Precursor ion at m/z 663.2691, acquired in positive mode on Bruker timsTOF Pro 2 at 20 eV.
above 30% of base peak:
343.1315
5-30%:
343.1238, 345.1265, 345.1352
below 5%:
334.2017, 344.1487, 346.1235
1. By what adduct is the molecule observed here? [2M+Na]+
2. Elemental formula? C16H21ClN4O
3. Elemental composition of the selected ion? C32H42Cl2N8NaO2+
